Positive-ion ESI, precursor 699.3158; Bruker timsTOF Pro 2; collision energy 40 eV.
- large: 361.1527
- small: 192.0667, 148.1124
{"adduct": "[2M+Na]+", "formula": "C20H22N2O3", "fragments": "361.1527 C20H22N2NaO3+", "smiles": "COc1cccc(C(=O)NCC(=O)NC2(C)Cc3ccccc3C2)c1", "name": "2-[(3-methoxyphenyl)formamido]-N-(2-methyl-2,3-dihydro-1H-inden-2-yl)acetamide"}
